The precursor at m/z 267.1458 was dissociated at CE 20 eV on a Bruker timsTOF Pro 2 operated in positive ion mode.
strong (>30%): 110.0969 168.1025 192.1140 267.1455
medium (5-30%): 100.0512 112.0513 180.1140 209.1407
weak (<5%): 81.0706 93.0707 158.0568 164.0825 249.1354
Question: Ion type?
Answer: [M+H]+
Question: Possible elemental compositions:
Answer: C9H19FN4O4 (-1.9 ppm), C12H18N4O3 (+2.4 ppm), C10H23N2O4P (-3.8 ppm); 11 CHNOPSFCl formulas within 10 ppm
Question: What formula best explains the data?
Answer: C12H18N4O3
Question: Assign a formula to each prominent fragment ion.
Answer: 192.1140 C10H14N3O+; 168.1025 C9H14NO2+; 110.0969 C7H12N+
Question: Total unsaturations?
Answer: 6
Question: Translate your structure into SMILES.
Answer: O=c1[nH]nc(C2C(C3CC3)CCN2C(=O)CO)n1C
